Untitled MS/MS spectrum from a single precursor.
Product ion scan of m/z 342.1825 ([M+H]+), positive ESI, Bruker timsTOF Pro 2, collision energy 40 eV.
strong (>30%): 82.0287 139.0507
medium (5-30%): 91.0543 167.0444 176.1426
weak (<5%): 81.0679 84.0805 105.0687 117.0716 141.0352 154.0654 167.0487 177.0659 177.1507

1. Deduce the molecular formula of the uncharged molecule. C19H23N3O3
2. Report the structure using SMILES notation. c1(=O)n(CC(=O)N2CCCCC2Cc2ccccc2)ccc(=O)n1C
3. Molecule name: 1-[2-(2-benzylpiperidin-1-yl)-2-oxoethyl]-3-methyl-1,2,3,4-tetrahydropyrimidine-2,4-dione
